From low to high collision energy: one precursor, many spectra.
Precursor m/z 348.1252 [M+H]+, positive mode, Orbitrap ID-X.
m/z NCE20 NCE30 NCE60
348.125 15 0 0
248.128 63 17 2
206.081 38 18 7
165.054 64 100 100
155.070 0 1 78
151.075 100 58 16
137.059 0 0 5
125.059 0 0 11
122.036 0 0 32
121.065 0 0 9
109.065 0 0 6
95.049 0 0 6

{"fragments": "248.128 C14H18NO3+, 206.081 C11H12NO3+, 165.054 C9H9O3+, 125.059 C7H9O2+, 122.036 C7H6O2+", "formula": "C18H21NO4S", "smiles": "COc1cc(OC)cc(C(=O)N2CCC(Oc3ccsc3)CC2)c1"}
